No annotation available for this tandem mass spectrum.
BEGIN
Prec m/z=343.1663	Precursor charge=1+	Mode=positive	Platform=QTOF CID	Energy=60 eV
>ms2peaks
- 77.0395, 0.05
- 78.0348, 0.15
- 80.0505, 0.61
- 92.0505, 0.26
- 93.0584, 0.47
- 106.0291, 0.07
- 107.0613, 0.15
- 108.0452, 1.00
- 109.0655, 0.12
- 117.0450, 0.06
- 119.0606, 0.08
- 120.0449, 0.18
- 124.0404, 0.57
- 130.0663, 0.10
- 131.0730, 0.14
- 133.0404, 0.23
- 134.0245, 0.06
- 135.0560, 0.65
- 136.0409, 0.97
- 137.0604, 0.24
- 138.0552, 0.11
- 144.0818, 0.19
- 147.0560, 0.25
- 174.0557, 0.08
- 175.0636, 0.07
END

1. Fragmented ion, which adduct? [M+H]+
2. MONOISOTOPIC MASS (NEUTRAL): 342.1580
3. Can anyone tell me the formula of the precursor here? C19H23N2O4+
4. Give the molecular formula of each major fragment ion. 136.0409 C7H6NO2+; 135.0560 C7H7N2O+; 124.0404 C6H6NO2+; 108.0452 C6H6NO+; 80.0505 C5H6N+
5. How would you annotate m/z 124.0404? C6H6NO2+
6. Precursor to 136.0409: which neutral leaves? C12H17NO2
7. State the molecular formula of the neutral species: C19H22N2O4
8. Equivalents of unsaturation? 10
9. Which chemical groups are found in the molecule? carboxylic acid; methoxy; tertiary amine; benzene ring; pyridine
10. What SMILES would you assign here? COc1ccc2c(c1)OC(C)(C)CN(Cc1ncccc1C(=O)O)C2
11. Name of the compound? 2-[(8-methoxy-2,2-dimethyl-2,3,4,5-tetrahydro-1,4-benzoxazepin-4-yl)methyl]pyridine-3-carboxylic acid
